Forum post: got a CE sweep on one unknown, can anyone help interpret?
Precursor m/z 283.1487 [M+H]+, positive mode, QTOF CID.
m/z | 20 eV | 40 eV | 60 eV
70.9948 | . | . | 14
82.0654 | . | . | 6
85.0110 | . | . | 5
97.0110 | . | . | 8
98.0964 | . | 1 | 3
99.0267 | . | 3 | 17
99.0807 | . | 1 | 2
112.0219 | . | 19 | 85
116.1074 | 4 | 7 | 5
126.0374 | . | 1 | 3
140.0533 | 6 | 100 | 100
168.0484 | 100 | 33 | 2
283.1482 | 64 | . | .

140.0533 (C7H10NS+) becomes the base peak at high energy, while 168.0484 (C8H10NOS+) holds that role at low energy.
FRAGMENTS	168.0484 C8H10NOS+; 140.0533 C7H10NS+; 112.0219 C5H6NS+
FORMULA	C14H22N2O2S
SMILES	Cc1nc(CCCC(=O)N2CCC(CCO)C2)cs1
